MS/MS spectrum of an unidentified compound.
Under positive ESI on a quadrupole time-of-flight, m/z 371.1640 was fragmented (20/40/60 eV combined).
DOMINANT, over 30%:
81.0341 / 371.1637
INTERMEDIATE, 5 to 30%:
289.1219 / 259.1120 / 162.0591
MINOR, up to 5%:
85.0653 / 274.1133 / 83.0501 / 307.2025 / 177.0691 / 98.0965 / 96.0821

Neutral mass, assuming [M+H]+: 371.1640 - 1.0073 = 370.1567 Da.
84 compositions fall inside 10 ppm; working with C17H26N2O5S (+1.3 ppm; RDBE 6).
Fragment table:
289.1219 C12H21N2O4S+, loss of C5H6O
259.1120 C11H19N2O3S+, loss of C6H8O2
162.0591 C6H12NO2S+, loss of C11H15NO3
81.0341 C5H5O+, loss of C12H22N2O4S
For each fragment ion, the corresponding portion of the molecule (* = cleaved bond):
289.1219 *NS(=O)(=O)CC1CCCN(C(=O)C2CCOCC2)C1
259.1120 *N1CCCC(CS(=O)(=O)NCc2ccco2)C1
162.0591 *N1CCCC(CS(*)(=O)=O)C1
81.0341 *Cc1ccco1
Answer: C17H26N2O5S, O=C(C1CCOCC1)N1CCCC(CS(=O)(=O)NCc2ccco2)C1
